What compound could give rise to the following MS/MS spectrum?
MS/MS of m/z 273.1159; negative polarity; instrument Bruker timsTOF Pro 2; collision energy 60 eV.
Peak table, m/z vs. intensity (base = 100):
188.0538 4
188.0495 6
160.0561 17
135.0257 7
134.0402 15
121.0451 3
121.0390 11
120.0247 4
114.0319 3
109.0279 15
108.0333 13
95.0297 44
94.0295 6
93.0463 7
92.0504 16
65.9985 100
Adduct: [M-H]-
Formula: C14H15FN4O
Smiles: Cc1n[nH]nc1C(=O)N(Cc1ccc(F)cc1)C1CC1
Name: N-cyclopropyl-N-[(4-fluorophenyl)methyl]-5-methyl-2H-1,2,3-triazole-4-carboxamide
